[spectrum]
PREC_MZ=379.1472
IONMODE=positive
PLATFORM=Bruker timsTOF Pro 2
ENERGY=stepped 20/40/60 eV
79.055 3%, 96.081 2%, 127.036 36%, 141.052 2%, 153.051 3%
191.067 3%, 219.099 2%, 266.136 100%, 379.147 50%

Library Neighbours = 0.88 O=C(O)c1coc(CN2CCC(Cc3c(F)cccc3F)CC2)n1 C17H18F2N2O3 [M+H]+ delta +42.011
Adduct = [M+H]+
Neutral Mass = 378.1391
Formula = C19H20F2N2O4
Smiles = O=C(O)c1coc(CN2C3CCC2CC(O)(Cc2ccc(F)cc2F)C3)n1
